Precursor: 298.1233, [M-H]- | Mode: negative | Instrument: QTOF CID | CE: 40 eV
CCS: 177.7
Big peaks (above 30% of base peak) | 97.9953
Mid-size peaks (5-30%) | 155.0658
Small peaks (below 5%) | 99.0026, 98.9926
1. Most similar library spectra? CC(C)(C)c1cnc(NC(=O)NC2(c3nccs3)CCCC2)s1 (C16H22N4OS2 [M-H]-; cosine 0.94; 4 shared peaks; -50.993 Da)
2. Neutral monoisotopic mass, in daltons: 299.1304
3. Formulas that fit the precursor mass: C11H15F2N7O (-0.1 ppm), C13H21N3O3S (+0.7 ppm), C13H19ClFN5 (-2.4 ppm), C14H14FN7 (+3.7 ppm), C14H22NO4P (+6.5 ppm); 32 CHNOPSFCl formulas within 10 ppm
4. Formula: C13H21N3O3S
5. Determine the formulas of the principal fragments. 155.0658 C7H11N2S-; 99.0026 C3H3N2S-; 97.9953 C3H2N2S-
6. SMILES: COC1COCC1NC(=O)Nc1ncc(C(C)(C)C)s1
7. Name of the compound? rac-1-(5-tert-butyl-1,3-thiazol-2-yl)-3-[(3R,4R)-4-methoxyoxolan-3-yl]urea
